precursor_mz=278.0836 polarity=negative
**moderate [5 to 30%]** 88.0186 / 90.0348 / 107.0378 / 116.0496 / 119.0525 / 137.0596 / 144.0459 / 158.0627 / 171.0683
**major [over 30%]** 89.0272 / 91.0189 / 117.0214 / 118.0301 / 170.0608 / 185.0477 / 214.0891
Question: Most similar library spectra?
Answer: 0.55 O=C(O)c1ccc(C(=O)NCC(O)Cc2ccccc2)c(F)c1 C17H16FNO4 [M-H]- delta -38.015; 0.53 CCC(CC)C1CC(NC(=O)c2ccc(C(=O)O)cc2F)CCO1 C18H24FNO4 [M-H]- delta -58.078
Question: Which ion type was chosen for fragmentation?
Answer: [M-H]-
Question: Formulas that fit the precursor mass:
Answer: C6H16ClF2N5O3 (-0.3 ppm), C14H14FNO4 (+0.7 ppm), C12H14ClN5O (+7.8 ppm); 29 CHNOPSFCl formulas within 10 ppm
Question: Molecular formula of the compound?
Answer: C14H14FNO4
Question: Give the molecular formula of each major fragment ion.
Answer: 185.0477 C11H7NO2-; 118.0301 C7H4NO-; 91.0189 C6H3O-; 89.0272 C6H3N-; 88.0186 C6H2N-
Question: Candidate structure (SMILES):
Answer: O=C(O)c1ccc(NC(=O)C2CC3CCC2O3)c(F)c1
Question: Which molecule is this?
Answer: 3-fluoro-4-{7-oxabicyclo[2.2.1]heptane-2-amido}benzoic acid
Question: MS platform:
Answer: Bruker timsTOF Pro 2
Question: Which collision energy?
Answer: 60 eV
Question: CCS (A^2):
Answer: 169.6
